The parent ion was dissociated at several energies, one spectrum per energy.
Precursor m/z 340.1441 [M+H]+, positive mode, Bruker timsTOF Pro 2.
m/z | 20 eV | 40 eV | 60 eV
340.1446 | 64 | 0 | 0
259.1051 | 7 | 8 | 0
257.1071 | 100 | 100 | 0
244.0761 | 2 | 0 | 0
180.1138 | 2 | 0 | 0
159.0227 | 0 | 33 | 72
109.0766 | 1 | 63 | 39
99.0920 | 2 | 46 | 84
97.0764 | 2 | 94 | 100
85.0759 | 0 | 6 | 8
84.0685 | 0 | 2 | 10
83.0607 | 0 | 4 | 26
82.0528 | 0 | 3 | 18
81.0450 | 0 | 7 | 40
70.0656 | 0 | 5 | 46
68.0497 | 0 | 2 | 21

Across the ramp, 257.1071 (C10H17N4O2S+) is the base peak at the low end and 97.0764 (C5H9N2+) at the high end.
Identify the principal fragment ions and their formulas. 257.1071 C10H17N4O2S+; 109.0766 C6H9N2+; 99.0920 C5H11N2+; 97.0764 C5H9N2+; 84.0685 C4H8N2+; 83.0607 C4H7N2+; 82.0528 C4H6N2+; 81.0450 C4H5N2+. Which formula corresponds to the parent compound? C14H21N5O3S. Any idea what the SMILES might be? C#CCNC(=O)CN1CCN(S(=O)(=O)c2cnn(CC)c2)CC1.
